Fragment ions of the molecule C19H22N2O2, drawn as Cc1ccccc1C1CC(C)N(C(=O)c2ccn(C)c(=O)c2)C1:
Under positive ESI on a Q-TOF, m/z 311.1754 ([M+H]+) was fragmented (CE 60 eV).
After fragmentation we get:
78.0345 10 C5H4N+
80.0503 30 C5H6N+
105.0712 9 C8H9+
108.0446 10 C6H6NO+
109.0530 100 C6H7NO+
110.0604 40 C6H8NO+
115.0548 8 C9H7+
138.0557 7 C7H8NO2+
